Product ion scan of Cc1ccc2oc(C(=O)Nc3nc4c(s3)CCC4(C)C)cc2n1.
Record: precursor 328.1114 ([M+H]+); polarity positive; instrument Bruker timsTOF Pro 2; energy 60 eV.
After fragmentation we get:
high | 106.0660 [C7H8N+]	134.0611 [C8H8NO+]	195.0596 [C9H11N2OS+]
mid | 77.0401	79.0556	104.0504 [C7H6N+]	105.0578 [C7H7N+]	111.0273	118.0301 [C7H4NO+]	133.0533 [C8H7NO+]	138.9967 [C5H3N2OS+]	152.0414 [C7H8N2S+]	160.0400 [C9H6NO2+]	180.0362 [C8H8N2OS+]	269.0757
low | 179.0286 [C8H7N2OS+]
CCS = 185.8
